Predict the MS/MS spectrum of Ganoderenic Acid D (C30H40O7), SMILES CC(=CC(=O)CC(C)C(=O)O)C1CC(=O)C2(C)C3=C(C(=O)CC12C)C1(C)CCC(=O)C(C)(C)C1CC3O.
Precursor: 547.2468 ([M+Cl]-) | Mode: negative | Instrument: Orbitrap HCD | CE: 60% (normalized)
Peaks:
>30%	149.0600 [C9H9O2-]	285.1847 [C19H25O2-]
5-30%	97.0651 [C6H9O-]	119.0857 [C9H11-]	147.0808 [C10H11O-]	187.1121 [C13H15O-]	247.1344	283.1695 [C19H23O2-]	301.1804 [C19H25O3-]	313.1418
